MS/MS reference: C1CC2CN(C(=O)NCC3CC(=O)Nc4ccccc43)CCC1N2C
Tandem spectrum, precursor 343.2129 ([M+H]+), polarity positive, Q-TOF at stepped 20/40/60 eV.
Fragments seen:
**s [>30%]** 141.139 167.119 343.213
**m [5-30%]** 98.097 111.056 113.108
**w [<5%]** 81.071 96.082 99.056 113.072 118.066 125.071 139.124 160.076
